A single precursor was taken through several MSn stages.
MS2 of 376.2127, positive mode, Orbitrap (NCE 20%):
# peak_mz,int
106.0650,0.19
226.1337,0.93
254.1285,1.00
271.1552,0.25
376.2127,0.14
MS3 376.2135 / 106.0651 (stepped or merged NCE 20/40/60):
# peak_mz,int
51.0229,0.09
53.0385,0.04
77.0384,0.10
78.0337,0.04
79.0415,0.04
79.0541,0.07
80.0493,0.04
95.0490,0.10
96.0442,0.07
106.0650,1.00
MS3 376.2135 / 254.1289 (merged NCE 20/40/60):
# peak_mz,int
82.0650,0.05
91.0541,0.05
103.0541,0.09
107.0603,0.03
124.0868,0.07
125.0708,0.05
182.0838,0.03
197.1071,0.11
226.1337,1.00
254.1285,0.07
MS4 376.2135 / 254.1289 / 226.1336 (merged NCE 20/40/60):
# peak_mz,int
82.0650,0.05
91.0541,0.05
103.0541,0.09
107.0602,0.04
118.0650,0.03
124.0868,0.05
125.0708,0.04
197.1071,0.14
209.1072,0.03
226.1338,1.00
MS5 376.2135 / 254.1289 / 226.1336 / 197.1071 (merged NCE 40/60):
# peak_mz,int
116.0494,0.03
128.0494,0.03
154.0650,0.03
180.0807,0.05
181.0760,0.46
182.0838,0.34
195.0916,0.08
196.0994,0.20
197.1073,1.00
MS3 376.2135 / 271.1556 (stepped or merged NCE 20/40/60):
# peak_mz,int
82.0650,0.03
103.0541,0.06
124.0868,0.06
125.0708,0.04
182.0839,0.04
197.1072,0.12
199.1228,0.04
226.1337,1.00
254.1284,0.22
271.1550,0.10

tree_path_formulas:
C22H26N5O+, minus C15H18N4O gives C7H8N+
C22H26N5O+, minus C7H10N2 gives C15H16N3O+, minus CO gives C14H16N3+, minus CH3N gives C13H13N2+
C22H26N5O+, minus C7H7N gives C15H19N4O+
Which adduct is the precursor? [M+H]+. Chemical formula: C22H25N5O. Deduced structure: Cc1cc(C)nc(NC(Cc2ccccc2)C(=O)NCCc2ccncc2)n1.
